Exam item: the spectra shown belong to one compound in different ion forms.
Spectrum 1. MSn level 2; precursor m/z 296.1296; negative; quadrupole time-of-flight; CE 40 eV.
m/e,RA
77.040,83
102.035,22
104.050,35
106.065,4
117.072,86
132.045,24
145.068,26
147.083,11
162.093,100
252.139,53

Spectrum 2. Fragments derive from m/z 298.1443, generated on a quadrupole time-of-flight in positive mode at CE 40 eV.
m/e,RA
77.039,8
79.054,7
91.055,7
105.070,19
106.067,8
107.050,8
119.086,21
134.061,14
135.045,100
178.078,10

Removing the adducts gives 297.1369 from 296.1296 as [M-H]-, 297.1370 from 298.1443 as [M+H]+.
1. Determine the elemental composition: C18H19NO3
2. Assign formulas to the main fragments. from the [M+H]+ precursor, 135.045 C8H7O2+, 134.061 C8H8NO+, 119.086 C9H11+, 107.050 C7H7O+, 105.070 C8H9+
3. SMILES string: C(=O)(O)c1cccc(CNC(=O)CCc2cccc(C)c2)c1
